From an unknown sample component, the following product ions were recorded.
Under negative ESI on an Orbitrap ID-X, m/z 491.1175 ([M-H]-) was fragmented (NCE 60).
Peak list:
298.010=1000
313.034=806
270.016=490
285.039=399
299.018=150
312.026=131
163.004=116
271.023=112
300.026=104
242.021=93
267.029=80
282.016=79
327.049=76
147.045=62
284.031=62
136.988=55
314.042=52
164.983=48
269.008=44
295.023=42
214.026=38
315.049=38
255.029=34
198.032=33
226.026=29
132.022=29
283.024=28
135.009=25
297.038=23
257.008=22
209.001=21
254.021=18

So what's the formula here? C23H24O12. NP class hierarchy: Shikimates and Phenylpropanoids; Flavonoids; Flavones. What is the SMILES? COc1cc(-c2cc(=O)c3c(O)c(OC)c(OC4OC(CO)C(O)C(O)C4O)cc3o2)ccc1O. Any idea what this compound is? jaceoside. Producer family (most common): Asteraceae.
